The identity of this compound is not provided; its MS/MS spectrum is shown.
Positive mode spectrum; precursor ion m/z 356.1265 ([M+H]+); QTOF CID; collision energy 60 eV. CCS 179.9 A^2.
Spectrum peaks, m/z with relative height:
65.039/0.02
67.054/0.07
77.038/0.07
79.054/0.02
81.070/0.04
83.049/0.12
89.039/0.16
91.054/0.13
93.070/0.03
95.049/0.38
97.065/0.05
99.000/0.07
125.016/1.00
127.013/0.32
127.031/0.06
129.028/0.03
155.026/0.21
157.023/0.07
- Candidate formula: C17H22ClNO5
- Annotation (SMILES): COc1ccc(Cl)cc1CC(=O)NCC(C(=O)O)C1CCOCC1
